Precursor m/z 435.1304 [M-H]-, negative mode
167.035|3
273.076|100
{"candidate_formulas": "C20H22F2N4O3S (-0.9 ppm), C17H20F4N4O5 (+1.6 ppm), C21H24O10 (+1.7 ppm), C16H29N4O4PS2 (+2.0 ppm), C11H21F4N8O4P (+4.0 ppm); 122 CHNOPSFCl formulas within 5 ppm", "formula": "C21H24O10", "rdbe": "10", "class": "Flavonoid glycosides", "np_class": "Shikimates and Phenylpropanoids > Flavonoids", "smiles": "O=C(CCc1ccc(O)cc1)c1c(O)cc(O)cc1OC1OC(CO)C(O)C(O)C1O", "name": "Phlorizin", "reported_from": "Malus pumila, Malus domestica, Punica granatum, Pieris japonica and 10 more", "instrument": "Orbitrap ID-X", "collision_energy": "20% (normalized)"}
